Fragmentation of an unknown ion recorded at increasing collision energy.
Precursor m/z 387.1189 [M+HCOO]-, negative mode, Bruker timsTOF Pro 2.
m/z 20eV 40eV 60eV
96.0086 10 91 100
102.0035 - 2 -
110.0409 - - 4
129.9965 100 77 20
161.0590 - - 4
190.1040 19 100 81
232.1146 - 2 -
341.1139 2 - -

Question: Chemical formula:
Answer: C16H20F2N2O2S
Question: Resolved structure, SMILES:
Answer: NC(=O)CSCC(=O)NCC1(c2c(F)cccc2F)CCCC1
Question: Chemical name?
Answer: 2-[(carbamoylmethyl)sulfanyl]-N-{[1-(2,6-difluorophenyl)cyclopentyl]methyl}acetamide
